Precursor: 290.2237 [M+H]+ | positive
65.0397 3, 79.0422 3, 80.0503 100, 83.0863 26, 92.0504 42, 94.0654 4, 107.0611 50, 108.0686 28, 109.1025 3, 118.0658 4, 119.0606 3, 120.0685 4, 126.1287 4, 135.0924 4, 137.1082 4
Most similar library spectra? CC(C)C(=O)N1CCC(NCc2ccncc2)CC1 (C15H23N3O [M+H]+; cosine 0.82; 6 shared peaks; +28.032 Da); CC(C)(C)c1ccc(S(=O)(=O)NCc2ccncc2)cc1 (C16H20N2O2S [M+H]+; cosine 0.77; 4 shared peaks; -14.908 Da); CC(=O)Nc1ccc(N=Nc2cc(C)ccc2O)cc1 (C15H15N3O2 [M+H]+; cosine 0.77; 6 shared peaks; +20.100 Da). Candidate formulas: C15H32NO2P (-2.2 ppm), C16H32ClNO (-2.8 ppm), C17H27N3O (+3.5 ppm), C14H31N3OS (-8.2 ppm), C10H24FN9 (+8.8 ppm); 6 CHNOPSFCl formulas within 10 ppm. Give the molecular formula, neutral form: C17H27N3O. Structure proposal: CCN(Cc1ccncc1)C(=O)C(N)CC1CCCCC1. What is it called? 2-amino-3-cyclohexyl-N-ethyl-N-[(pyridin-4-yl)methyl]propanamide. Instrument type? Bruker timsTOF Pro 2. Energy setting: 60 eV. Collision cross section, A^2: 179.0.
